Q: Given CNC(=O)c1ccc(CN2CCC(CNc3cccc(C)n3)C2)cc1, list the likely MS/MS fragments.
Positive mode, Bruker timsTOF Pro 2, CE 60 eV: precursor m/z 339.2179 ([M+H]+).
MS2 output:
strong (>30%): 120.0812 [C8H10N+]
medium (5-30%): 90.0468 [C7H6+] 91.0543 [C7H7+] 92.0496 [C6H6N+] 107.0494 [C7H7O+] 121.0764 [C7H9N2+] 148.0761 [C9H10NO+]
weak (<5%): 77.0388 [C6H5+] 94.0648 [C6H8N+] 109.0759 [C6H9N2+] 118.0416 119.0733 [C8H9N+]
Collision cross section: 179.8
